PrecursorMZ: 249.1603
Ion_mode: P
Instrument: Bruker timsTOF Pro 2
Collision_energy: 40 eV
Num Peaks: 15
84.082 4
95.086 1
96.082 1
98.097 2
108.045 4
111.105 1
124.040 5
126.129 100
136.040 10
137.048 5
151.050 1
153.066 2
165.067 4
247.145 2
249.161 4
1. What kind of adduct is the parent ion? [M+H]+
2. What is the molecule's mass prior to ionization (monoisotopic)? 248.1525
3. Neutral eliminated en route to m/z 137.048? C7H14N
4. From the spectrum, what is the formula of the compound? C14H20N2O2
5. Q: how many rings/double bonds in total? 6
6. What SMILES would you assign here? CC1CCCCN(Cc2ccc(C(=O)O)cn2)C1
